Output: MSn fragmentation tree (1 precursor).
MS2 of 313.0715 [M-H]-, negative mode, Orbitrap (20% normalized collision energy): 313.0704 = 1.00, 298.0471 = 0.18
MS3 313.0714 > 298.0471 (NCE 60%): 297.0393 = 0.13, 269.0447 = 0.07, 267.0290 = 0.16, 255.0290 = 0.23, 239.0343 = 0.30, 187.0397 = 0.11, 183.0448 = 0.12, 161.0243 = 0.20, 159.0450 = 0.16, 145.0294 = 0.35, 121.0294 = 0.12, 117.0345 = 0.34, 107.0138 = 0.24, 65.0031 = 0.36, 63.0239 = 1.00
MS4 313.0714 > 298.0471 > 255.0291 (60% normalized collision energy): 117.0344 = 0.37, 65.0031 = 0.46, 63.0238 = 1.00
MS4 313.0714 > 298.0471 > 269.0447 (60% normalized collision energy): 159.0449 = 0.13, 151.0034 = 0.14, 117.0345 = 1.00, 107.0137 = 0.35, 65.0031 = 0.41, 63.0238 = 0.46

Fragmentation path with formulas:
C17H13O6- -(CH3)-> C16H10O6- -(C2H3O)-> C14H7O5-
C17H13O6- -(CH3)-> C16H10O6- -(CHO)-> C15H9O5-
Formula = C17H14O6
Class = Flavonoids / O-methylated flavonoids
Np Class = Shikimates and Phenylpropanoids > Flavonoids > Flavones
Name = 4'-METHYLCHRYSOERIOL
Smiles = COc1ccc(-c2cc(=O)c3c(O)cc(O)cc3o2)cc1OC
